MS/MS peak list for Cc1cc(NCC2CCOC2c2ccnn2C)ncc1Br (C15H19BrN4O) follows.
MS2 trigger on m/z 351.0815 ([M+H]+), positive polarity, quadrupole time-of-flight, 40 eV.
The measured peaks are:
122.0843|4 (C7H10N2+)
123.0920|10 (C7H11N2+)
135.0922|5 (C8H11N2+)
153.1029|53 (C8H13N2O+)
169.9604|12 (C6H5BrN+)
198.9870|100 (C7H8BrN2+)
